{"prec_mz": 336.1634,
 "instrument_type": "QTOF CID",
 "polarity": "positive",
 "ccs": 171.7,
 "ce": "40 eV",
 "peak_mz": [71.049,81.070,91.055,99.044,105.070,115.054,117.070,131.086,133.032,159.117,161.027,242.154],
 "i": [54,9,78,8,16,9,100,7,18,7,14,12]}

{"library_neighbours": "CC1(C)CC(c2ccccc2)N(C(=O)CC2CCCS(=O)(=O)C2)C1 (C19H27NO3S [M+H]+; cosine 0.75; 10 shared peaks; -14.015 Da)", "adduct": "[M+H]+", "candidate_formulas": "C15H26FNO4S (-1.6 ppm), C18H25NO3S (+1.8 ppm), C19H18FN5 (+4.5 ppm); 38 CHNOPSFCl formulas within 10 ppm", "formula": "C18H25NO3S", "precursor_ion": "C18H26NO3S+", "smiles": "CC1C(Cc2ccccc2)CCN1C(=O)C1(S(C)(=O)=O)CCC1"}
